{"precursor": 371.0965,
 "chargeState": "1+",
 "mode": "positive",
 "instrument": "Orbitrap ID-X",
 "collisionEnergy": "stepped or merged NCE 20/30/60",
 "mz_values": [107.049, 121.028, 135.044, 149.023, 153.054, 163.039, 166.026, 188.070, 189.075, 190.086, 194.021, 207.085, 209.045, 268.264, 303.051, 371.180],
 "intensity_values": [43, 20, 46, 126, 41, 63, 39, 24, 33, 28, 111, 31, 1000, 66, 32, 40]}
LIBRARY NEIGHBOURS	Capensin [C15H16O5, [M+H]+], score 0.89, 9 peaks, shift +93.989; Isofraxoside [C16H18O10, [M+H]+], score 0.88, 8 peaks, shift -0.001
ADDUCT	[M+H]+
NEUTRAL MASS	370.0900
FORMULA	C16H18O10
FRAGMENTS	303.051 C15H11O7+, 209.045 C10H9O5+, 194.021 C9H6O5+, 166.026 C8H6O4+, 163.039 C9H7O3+, 149.023 C8H5O3+, 135.044 C8H7O2+
CLASS	Phenylpropanoids and polyketides > Coumarins and derivatives > Coumarin glycosides
NP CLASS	Shikimates and Phenylpropanoids / Coumarins / Simple coumarins
SMILES	COc1cc2ccc(=O)oc2c(OC2OC(CO)C(O)C(O)C2O)c1O
NAME	Fraxin
REPORTED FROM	Fraxinus ornus, Fraxinus longicuspis and others
